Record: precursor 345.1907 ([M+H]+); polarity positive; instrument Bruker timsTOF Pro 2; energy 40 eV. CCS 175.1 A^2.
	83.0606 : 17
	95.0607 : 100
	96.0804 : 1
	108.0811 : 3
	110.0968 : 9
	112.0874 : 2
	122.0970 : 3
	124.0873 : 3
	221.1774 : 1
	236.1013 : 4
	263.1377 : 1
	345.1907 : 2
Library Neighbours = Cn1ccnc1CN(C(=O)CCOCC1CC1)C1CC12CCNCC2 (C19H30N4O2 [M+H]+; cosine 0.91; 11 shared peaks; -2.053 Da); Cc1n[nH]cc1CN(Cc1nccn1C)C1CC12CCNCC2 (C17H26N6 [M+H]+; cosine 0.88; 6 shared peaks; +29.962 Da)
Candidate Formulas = C16H23F3N4O (+3.0 ppm), C14H20N10O (+3.7 ppm), C10H25FN6O6 (+4.3 ppm); 43 CHNOPSFCl formulas within 10 ppm
Formula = C16H23F3N4O
Fragments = 236.1013 C9H13F3N3O+; 124.0873 C6H10N3+; 122.0970 C8H12N+; 110.0968 C7H12N+; 108.0811 C7H10N+; 95.0607 C5H7N2+; 83.0606 C4H7N2+
Smiles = N1CCC2(CC1)CC2N(Cc1nccn1C)C(=O)CCC(F)(F)F
Name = N-{6-azaspiro[2.5]octan-1-yl}-4,4,4-trifluoro-N-[(1-methyl-1H-imidazol-2-yl)methyl]butanamide
